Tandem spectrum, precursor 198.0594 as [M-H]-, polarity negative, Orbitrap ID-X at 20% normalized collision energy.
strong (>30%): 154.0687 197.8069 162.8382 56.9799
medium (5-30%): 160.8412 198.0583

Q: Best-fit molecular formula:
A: C9H13NO2S
